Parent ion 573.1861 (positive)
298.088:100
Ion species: [2M+Na]+. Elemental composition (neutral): C15H17NO2S. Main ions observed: 298.088 C15H17NNaO2S+. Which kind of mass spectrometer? Bruker timsTOF Pro 2. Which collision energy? 40 eV. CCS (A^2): 237.8.
